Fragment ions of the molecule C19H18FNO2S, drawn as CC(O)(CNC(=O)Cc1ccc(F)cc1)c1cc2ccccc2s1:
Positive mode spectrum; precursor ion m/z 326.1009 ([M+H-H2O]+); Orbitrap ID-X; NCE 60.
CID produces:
mz:42.0336; ab:12
mz:44.9792; ab:8
mz:56.0492; ab:6
mz:81.0332; ab:7
mz:105.0696; ab:4
mz:109.0446; ab:100
mz:115.0540; ab:4
mz:116.0618; ab:8
mz:129.0696; ab:9
mz:134.0183; ab:11
mz:135.0262; ab:6
mz:147.0262; ab:19
mz:149.0418; ab:63
mz:157.0647; ab:2
mz:157.0886; ab:10
mz:163.0575; ab:5
mz:173.0421; ab:17
mz:175.0450; ab:3
mz:190.0687; ab:22
